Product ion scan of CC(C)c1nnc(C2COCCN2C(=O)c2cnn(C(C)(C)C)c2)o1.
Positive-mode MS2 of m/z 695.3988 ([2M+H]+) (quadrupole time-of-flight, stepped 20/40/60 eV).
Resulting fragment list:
95.025 365 C4H3N2O+
151.087 783 C8H11N2O+
236.139 22 C12H18N3O2+
292.140 77 C13H18N5O3+
348.203 999 C17H26N5O3+
CCS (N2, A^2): 258.1
